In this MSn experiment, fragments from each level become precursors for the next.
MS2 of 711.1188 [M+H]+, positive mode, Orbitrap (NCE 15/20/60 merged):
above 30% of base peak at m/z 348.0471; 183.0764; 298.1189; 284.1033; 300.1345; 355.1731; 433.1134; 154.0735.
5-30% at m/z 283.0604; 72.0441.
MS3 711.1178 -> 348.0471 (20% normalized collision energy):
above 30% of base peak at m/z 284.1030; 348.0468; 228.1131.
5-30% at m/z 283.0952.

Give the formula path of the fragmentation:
C31H31N6O6S4+ -(C16H17N3O3S2)-> C15H14N3O3S2+
- Proposed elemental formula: C31H30N6O6S4
- Structural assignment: CN1C(=O)C2(Cc3cn(C45CC67SSC(CO)(C(=O)N6C4Nc4ccccc45)N(C)C7=O)c4ccccc34)SSC1(CO)C(=O)N2C
- Title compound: Chetomin
- Give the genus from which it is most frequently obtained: Chaetomium
